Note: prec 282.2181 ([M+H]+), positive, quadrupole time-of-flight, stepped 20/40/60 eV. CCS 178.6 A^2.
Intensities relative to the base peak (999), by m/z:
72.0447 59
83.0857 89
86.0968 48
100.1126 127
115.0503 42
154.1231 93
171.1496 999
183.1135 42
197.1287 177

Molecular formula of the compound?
C15H27N3O2
Which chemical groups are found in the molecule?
amide, urea
What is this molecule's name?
N-cyclohexyl-3-[(cyclopentylcarbamoyl)amino]propanamide
Deduced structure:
O=C(CCNC(=O)NC1CCCC1)NC1CCCCC1
